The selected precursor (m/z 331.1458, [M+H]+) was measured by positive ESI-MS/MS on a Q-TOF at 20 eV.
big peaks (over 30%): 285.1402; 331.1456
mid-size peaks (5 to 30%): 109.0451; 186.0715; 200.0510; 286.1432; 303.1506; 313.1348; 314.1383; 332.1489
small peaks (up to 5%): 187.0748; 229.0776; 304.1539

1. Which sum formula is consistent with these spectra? C18H19FN2O3
2. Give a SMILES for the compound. CC(C)CN(Cc1ccccc1F)C(=O)c1cc(C(=O)O)ccn1
